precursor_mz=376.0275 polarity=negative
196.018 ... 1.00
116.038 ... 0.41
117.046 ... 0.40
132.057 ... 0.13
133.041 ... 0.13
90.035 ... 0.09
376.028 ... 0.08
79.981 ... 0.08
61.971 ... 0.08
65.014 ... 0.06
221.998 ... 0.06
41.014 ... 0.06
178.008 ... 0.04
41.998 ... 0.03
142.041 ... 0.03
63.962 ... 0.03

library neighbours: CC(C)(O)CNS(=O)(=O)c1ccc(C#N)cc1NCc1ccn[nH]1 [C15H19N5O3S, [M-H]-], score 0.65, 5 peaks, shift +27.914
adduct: [M-H]-
neutral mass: 377.0349
formula: C15H12ClN5O3S
fragments: 79.981 H2NO2S-; 61.971 NOS-; 41.998 CNO-
diagnostic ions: 41.998 = cyanate
smiles: O=C(Cc1ccc(Cl)cc1)NS(=O)(=O)c1cccc(-n2cnnn2)c1
instrument: Orbitrap ID-X, MSn scans merged into one pseudo-MS2
collision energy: NCE 20/30/40/60 merged
